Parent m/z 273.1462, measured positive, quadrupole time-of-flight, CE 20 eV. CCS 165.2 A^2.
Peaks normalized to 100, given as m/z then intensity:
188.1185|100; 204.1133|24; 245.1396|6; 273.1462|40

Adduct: [M+H]+
Formula: C13H16N6O
Precursor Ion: C13H17N6O+
Fragments: 204.1133 C11H14N3O+; 188.1185 C11H14N3+
Groups: alcohol, pyrrolidine, pyrimidine
Smiles: C1C(n2ccnn2)C(O)CN1c1cc(C2CC2)ncn1
